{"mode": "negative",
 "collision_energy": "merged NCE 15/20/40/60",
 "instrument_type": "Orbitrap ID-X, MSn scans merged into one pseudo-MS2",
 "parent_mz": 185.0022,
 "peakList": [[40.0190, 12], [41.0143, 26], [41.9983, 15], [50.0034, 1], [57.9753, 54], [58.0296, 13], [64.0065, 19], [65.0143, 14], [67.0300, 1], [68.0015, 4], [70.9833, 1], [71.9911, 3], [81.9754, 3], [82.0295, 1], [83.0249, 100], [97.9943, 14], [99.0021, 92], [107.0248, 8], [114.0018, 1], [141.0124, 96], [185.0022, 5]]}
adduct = [M-H]-
formula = C6H6N2O3S
fragments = 141.0124 C5H5N2OS-; 99.0021 C3H3N2S-; 41.9983 CNO-
diagnostic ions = 41.9983 = cyanate
smiles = CC(=O)Nc1nc(C(=O)O)cs1
